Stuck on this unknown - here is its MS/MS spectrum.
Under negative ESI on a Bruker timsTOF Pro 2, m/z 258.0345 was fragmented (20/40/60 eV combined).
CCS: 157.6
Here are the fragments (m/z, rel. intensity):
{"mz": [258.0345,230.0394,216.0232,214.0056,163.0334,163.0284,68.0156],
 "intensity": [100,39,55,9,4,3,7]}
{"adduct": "[M-H]-", "formula": "C12H9N3O2S", "name": "10-(1,2-oxazol-3-yl)-7-thia-9,11-diazatricyclo[6.4.0.0,2,6]dodeca-1(8),2(6),9-trien-12-one", "smiles": "O=c1[nH]c(-c2ccon2)nc2sc3c(c12)CCC3"}
